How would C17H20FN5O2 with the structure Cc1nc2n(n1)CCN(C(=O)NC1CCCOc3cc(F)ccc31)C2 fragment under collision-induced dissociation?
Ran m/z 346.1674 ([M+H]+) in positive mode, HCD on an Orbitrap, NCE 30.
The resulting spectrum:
165.071 100 C10H10FO+
182.104 13 C7H12N5O+
109.045 5 C7H6F+
137.076 4 C9H10F+
